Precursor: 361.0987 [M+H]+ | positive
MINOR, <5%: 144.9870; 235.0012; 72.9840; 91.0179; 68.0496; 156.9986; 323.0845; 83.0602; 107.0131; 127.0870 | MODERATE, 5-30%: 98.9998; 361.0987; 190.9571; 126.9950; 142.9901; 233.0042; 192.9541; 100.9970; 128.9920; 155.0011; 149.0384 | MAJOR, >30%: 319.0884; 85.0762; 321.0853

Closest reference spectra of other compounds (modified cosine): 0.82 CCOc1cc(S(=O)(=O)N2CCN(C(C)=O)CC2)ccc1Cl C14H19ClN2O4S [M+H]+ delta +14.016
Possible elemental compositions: C15H18ClF5O2 (-0.3 ppm), C15H21ClN2O4S (+1.0 ppm), C8H16Cl2F2N10 (+2.7 ppm), C17H22Cl2O4 (+5.3 ppm); 125 CHNOPSFCl formulas within 10 ppm
Elemental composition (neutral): C15H21ClN2O4S
Determine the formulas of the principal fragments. 319.0884 C13H20ClN2O3S+, 233.0042 C9H10ClO3S+, 190.9571 C6H4ClO3S+, 126.9950 C6H4ClO+, 98.9998 C5H4Cl+, 85.0762 C4H9N2+
Which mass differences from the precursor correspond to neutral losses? C2H2O (ketene) to 319.0884
Which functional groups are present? amide; sulfonamide; benzene ring; piperazine; aryl chloride
Identify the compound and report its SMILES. CCCOc1cc(S(=O)(=O)N2CCN(C(C)=O)CC2)ccc1Cl
What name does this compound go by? 1-[4-(4-chloro-3-propoxybenzenesulfonyl)piperazin-1-yl]ethan-1-one
Instrument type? Bruker timsTOF Pro 2
Energy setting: 20/40/60 eV combined
CCS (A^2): 188.1
